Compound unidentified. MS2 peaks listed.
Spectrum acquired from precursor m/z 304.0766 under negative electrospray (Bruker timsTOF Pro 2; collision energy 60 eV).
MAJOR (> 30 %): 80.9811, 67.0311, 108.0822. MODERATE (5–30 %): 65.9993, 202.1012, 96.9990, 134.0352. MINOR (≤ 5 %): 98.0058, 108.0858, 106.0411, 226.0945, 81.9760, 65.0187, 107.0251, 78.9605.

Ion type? [M-H]-
What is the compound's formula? C14H15N3O3S
Deduced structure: O=C(O)c1csc(NC(=O)c2ccnn2C2CCCC2)c1
Name: 5-(1-cyclopentyl-1H-pyrazole-5-amido)thiophene-3-carboxylic acid
